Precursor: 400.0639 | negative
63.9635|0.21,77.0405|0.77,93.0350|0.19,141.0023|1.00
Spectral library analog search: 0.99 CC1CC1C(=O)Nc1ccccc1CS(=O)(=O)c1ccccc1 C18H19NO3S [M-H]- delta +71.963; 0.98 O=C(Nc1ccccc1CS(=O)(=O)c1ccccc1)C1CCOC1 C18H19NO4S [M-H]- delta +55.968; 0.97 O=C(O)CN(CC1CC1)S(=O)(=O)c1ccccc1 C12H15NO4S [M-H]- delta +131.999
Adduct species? [M-H]-
State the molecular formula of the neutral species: C18H15F4NO3S
Give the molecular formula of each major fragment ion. 63.9635 O2S-
Functional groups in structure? amide; sulfone; benzene ring; trifluoromethyl; aryl fluoride
Deduced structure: c1cc(C(=O)NC2CC(S(=O)(=O)c3ccccc3)C2)cc(C(F)(F)F)c1F
Which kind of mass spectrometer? Bruker timsTOF Pro 2
CE: 60 eV
Collision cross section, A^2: 191.0
